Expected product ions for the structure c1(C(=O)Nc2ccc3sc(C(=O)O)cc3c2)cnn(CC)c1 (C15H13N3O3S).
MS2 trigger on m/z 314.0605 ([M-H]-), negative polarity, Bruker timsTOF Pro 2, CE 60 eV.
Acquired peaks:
++ (5-30%): 174.0030 [C9H4NOS-],95.0594
+++ (>30%): 147.0143,148.0219 [C8H6NS-]
Ion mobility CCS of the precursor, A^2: 256.8
